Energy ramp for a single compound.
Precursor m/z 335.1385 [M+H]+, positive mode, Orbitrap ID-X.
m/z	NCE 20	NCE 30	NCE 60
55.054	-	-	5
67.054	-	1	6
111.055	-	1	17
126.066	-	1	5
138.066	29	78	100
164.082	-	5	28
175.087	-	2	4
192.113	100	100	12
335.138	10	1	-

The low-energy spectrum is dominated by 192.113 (C10H14N3O+), the high-energy spectrum by 138.066 (C6H8N3O+).
What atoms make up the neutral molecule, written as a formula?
C15H19ClN6O
Connectivity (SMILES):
CN(c1ncc(Cl)cn1)C1CCN(c2nccn(C)c2=O)CC1
